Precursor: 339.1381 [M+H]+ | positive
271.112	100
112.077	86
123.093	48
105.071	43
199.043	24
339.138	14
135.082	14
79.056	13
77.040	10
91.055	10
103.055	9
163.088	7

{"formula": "C16H22N2O4S", "fragments": "271.112 C12H19N2O3S+, 199.043 C9H11O3S+, 123.093 C7H11N2+, 112.077 C6H10NO+, 105.071 C8H9+", "diagnostic_ions": "77.040 = phenyl", "smiles": "COc1c(C)cc(S(=O)(=O)N2CCN(C(=O)C3CC3)C2)cc1C", "instrument": "Bruker timsTOF Pro 2", "collision_energy": "20/40/60 eV combined", "ccs": "182.9"}
